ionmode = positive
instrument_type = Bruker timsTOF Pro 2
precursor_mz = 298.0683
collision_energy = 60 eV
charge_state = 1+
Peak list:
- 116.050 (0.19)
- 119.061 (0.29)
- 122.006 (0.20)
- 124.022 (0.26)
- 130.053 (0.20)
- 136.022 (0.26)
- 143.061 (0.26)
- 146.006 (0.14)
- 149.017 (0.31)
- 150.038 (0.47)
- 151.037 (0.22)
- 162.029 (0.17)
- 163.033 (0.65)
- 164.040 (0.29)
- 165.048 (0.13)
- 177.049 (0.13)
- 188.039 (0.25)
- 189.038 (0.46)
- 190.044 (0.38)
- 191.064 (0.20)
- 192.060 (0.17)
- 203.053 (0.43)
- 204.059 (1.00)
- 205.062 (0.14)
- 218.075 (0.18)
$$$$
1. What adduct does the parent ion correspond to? [M+H]+
2. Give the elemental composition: C12H15N3O2S2
3. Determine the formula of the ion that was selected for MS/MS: C12H16N3O2S2+
4. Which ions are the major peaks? 204.059 C10H10N3S+, 190.044 C9H8N3S+, 163.033 C8H7N2S+
5. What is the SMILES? CS(=O)(=O)C1CN(c2nc(C)nc3scc(C)c23)C1
